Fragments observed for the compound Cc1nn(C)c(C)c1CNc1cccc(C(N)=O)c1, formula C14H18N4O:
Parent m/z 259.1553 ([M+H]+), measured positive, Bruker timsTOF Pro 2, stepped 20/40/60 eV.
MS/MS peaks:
- minor: 92.050 94.065 120.045 149.071
- intermediate: 82.066 111.092 132.045 259.156
- dominant: 123.092 242.129
